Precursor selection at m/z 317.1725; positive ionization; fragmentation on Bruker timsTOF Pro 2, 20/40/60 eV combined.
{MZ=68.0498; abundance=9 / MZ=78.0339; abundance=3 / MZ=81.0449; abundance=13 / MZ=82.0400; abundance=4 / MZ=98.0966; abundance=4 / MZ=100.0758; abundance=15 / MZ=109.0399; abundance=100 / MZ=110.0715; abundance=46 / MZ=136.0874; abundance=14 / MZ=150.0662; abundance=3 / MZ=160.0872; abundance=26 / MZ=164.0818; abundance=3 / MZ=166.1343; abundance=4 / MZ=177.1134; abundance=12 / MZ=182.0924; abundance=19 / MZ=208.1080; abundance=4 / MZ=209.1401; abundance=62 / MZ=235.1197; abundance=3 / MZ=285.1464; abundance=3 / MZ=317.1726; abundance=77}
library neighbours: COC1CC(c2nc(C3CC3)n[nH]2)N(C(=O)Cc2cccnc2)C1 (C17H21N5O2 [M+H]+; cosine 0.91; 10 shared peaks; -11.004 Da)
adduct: [M+H]+
formula: C15H20N6O2
fragments: 209.1401 C10H17N4O+, 110.0715 C5H8N3+, 109.0399 C5H5N2O+
smiles: COC1CC(c2nc(C3CC3)n[nH]2)N(C(=O)c2c[nH]c(C)n2)C1
